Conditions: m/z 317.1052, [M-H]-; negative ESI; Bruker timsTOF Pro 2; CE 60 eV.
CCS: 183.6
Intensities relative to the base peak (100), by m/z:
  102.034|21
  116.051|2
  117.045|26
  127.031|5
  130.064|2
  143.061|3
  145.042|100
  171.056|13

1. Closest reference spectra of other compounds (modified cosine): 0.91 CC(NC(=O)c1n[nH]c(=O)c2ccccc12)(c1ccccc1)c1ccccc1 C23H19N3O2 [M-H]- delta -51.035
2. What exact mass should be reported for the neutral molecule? 318.1117
3. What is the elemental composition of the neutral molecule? C18H14N4O2
4. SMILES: Cc1cc2cc(NC(=O)c3n[nH]c(=O)c4ccccc34)ccc2[nH]1
